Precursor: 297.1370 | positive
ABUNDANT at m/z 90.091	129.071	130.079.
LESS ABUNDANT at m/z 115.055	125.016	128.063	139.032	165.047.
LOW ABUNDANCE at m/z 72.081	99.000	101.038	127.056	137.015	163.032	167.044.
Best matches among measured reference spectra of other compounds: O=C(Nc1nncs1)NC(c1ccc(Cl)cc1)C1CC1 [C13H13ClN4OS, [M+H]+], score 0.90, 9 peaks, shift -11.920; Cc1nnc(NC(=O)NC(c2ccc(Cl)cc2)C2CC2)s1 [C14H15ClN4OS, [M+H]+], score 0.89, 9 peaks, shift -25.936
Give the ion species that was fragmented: [M+H]+
Which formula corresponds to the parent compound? C15H21ClN2O2
IHD? 6
Deduced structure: CCC(CO)NC(=O)NC1CC(c2ccc(Cl)cc2)C1
What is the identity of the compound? 3-[(2R)-1-hydroxybutan-2-yl]-1-[(1r,3r)-3-(4-chlorophenyl)cyclobutyl]urea
MS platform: Bruker timsTOF Pro 2
Which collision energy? 40 eV
CCS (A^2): 177.4
